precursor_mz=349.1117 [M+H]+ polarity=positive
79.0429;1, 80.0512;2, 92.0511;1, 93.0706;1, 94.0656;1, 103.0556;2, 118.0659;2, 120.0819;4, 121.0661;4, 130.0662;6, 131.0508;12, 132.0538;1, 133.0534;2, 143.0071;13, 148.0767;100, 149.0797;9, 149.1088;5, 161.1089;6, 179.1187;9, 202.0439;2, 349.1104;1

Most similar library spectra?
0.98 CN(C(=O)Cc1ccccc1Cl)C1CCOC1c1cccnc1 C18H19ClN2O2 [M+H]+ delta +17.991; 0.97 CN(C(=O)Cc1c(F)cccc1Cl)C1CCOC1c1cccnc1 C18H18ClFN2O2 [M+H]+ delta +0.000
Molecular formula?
C18H18ClFN2O2
The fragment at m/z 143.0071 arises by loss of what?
C11H14N2O2
What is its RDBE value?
10
Tentative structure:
c1(Cl)cc(F)ccc1CC(=O)N(C)C1CCOC1c1cccnc1
Compound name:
2-(2-chloro-4-fluorophenyl)-N-methyl-N-[(2R,3S)-2-(pyridin-3-yl)oxolan-3-yl]acetamide
Instrument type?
Bruker timsTOF Pro 2
Energy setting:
40 eV
Collision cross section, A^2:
176.2
